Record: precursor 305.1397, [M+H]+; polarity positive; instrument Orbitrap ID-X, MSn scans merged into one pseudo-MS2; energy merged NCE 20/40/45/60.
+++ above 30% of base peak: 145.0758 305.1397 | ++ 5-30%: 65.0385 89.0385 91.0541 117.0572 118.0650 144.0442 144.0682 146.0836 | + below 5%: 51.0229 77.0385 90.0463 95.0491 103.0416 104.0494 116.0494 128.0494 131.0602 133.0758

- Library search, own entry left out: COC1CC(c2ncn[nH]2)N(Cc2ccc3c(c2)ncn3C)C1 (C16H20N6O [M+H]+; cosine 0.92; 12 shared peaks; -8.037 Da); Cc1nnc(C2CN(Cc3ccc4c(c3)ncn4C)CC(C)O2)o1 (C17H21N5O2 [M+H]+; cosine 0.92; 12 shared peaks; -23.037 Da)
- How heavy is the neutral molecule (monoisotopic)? 304.1324
- Formulas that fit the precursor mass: C18H16N4O (0.0 ppm), C8H14F2N10O (+1.4 ppm), C12H21ClF4N2 (-1.7 ppm), C15H17FN4O2 (-3.7 ppm); 18 CHNOPSFCl formulas within 5 ppm
- Elemental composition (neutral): C18H16N4O
- Structural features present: amide; benzene ring; indole; imidazole
- Give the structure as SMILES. Cn1cnc2cc(CNC(=O)c3ccc4cc[nH]c4c3)ccc21
- Give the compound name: N-[(1-METHYL-1H-1,3-BENZODIAZOL-5-YL)METHYL]-1H-INDOLE-6-CARBOXAMIDE
